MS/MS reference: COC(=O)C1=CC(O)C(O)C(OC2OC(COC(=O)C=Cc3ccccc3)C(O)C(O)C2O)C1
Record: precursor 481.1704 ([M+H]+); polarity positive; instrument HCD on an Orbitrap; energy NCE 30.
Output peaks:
|mass/charge|intensity|
|---:|---:|
|85.028|3|
|97.028|4|
|107.049|5|
|127.039|3|
|131.049|100|
|149.060|13|
|275.092|9|
|293.102|3|
